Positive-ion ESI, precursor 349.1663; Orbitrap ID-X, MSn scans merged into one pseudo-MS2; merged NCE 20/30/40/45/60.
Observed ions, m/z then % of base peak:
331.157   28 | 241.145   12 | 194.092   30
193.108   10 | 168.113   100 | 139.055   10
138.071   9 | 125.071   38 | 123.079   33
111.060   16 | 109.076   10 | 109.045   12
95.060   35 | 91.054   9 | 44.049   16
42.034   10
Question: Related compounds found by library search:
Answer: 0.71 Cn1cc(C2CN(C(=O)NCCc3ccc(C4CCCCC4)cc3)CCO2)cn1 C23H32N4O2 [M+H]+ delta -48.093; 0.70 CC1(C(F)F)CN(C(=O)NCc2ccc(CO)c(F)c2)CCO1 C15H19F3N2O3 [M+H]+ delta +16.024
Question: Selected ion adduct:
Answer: [M+H]+
Question: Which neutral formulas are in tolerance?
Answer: C15H23F3N4S (-1.5 ppm), C17H21FN4O3 (-2.1 ppm), C15H21ClN8 (+3.6 ppm), C10H27ClFN6O2P (-4.4 ppm); 34 CHNOPSFCl formulas within 5 ppm
Question: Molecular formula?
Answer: C17H21FN4O3
Question: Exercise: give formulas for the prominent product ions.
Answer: 168.113 C8H14N3O+, 125.071 C6H9N2O+, 95.060 C5H7N2+
Question: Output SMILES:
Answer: Cn1cc(C2CN(C(=O)NCc3ccc(CO)c(F)c3)CCO2)cn1
